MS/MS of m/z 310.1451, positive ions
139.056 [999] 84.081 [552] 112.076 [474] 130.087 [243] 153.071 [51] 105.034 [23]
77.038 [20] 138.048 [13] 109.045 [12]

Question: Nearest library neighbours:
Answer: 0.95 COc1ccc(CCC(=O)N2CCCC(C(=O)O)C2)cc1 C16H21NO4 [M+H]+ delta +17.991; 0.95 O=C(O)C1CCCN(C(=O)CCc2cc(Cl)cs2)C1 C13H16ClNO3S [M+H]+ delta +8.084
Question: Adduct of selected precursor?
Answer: [M+H]+
Question: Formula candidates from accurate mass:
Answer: C16H20FNO4 (+0.6 ppm), C11H21ClFN5O2 (+3.4 ppm), C19H19NO3 (+4.3 ppm), C9H17F2N7O3 (+5.6 ppm), C14H20ClN5O (+7.1 ppm); 30 CHNOPSFCl formulas within 10 ppm
Question: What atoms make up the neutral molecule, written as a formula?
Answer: C16H20FNO4
Question: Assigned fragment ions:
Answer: 153.071 C9H10FO+, 139.056 C8H8FO+, 130.087 C6H12NO2+, 112.076 C6H10NO+, 84.081 C5H10N+
Question: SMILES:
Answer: COc1ccc(CCC(=O)N2CCCC(C(=O)O)C2)cc1F
Question: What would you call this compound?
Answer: 1-[3-(3-fluoro-4-methoxyphenyl)propanoyl]piperidine-3-carboxylic acid
Question: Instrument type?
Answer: Bruker timsTOF Pro 2
Question: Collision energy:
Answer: 40 eV
Question: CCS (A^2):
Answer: 170.4
